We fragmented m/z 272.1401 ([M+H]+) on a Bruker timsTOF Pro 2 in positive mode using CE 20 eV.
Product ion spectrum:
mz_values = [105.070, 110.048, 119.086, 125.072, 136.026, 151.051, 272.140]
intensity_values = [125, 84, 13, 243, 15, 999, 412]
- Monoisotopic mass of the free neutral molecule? 271.1321
- Peak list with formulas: 151.051 C7H7N2O2+; 125.072 C6H9N2O+; 110.048 C5H6N2O+; 105.070 C8H9+
- Neutral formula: C15H17N3O2
- DBE: 9
- Which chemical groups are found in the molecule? methoxy; urea; benzene ring; pyridine
- Structure, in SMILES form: COc1ncccc1NC(=O)NC(C)c1ccccc1
